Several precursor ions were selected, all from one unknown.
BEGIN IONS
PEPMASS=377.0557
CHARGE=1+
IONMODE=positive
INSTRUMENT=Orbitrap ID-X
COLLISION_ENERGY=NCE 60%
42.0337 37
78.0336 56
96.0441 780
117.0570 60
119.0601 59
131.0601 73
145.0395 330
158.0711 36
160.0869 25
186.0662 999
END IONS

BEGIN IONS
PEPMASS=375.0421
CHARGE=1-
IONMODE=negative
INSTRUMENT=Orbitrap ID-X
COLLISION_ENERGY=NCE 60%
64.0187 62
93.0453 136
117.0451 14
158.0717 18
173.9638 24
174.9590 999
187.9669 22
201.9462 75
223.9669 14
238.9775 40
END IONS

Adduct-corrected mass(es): 376.0484 from 377.0557 as [M+H]+, 376.0494 from 375.0421 as [M-H]-.
Q: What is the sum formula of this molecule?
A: C17H14Cl2N4O2
Q: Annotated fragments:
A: from the [M-H]- precursor, 201.9462 C7H2Cl2NO2-; 93.0453 C5H5N2-; 64.0187 C4H2N-
Q: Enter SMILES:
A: COc1c(Cl)cc(NC(=O)c2cnn(-c3ccccn3)c2C)cc1Cl
